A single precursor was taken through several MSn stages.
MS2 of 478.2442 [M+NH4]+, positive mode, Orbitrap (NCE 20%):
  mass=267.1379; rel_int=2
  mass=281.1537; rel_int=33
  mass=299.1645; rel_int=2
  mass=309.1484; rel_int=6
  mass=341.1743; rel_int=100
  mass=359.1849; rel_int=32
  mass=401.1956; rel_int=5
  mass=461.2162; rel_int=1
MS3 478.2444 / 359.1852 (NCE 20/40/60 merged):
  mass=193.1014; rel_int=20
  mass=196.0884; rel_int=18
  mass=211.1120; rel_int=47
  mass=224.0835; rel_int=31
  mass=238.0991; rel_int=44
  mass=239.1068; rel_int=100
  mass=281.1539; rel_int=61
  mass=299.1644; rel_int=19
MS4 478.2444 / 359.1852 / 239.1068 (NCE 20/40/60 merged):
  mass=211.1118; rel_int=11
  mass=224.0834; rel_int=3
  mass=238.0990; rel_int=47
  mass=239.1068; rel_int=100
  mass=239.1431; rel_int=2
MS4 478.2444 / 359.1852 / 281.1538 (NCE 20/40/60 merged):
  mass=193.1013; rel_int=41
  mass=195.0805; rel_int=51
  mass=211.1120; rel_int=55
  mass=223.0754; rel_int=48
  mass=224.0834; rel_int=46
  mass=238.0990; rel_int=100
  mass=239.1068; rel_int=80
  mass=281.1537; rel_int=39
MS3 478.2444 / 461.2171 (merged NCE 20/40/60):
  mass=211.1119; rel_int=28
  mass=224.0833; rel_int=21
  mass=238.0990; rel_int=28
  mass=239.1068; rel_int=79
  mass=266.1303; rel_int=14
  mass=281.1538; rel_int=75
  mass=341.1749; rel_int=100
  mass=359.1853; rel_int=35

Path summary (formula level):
C25H36NO8+, minus C4H9NO3 gives C21H27O5+, minus C5H12O3 gives C16H15O2+
C25H36NO8+, minus C4H9NO3 gives C21H27O5+, minus C2H6O3 gives C19H21O2+
C25H36NO8+, minus H3N gives C25H33O8+
- Formula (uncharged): C25H32O8
- Which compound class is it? Diterpenoids
- Which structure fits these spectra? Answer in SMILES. COC(=O)C1(C)CCC(OC(C)=O)C2(C)c3c(O)cc(C(C)C)cc3C(=O)C(OC(C)=O)C12
